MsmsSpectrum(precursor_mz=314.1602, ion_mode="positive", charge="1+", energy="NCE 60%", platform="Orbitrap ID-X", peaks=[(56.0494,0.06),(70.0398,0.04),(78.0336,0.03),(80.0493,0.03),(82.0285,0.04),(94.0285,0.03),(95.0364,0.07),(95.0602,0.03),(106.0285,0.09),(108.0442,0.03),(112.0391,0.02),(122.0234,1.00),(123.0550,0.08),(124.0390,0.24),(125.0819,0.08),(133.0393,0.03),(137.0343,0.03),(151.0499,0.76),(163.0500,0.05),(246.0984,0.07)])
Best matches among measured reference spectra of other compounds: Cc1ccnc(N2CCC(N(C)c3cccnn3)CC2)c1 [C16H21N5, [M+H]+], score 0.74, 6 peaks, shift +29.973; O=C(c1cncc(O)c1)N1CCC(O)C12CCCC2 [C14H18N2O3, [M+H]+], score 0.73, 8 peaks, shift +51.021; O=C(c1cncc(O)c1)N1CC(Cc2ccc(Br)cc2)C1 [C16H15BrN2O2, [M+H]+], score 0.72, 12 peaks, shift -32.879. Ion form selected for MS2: [M+H]+. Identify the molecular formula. C16H19N5O2. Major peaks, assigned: 151.0499 C7H7N2O2+; 125.0819 C5H9N4+; 124.0390 C6H6NO2+; 122.0234 C6H4NO2+; 106.0285 C6H4NO+. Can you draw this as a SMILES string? O=C(c1ccc(OC2CCCC2)nc1)N1CC(n2nccn2)C1.
